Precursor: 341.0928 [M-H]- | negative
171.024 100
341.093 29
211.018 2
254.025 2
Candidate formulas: C10H20Cl2F4N4 (-0.1 ppm), C13H18N4O5S (+0.8 ppm), C15H15N6O2P (+1.9 ppm); 90 CHNOPSFCl formulas within 10 ppm. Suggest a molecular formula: C13H18N4O5S. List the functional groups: amide; sulfone; urea; pyridine; morpholine. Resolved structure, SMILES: CS(=O)(=O)c1ccc(NC(=O)NCC(=O)N2CCOCC2)cn1. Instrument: Bruker timsTOF Pro 2. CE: 20 eV. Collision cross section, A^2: 182.6.
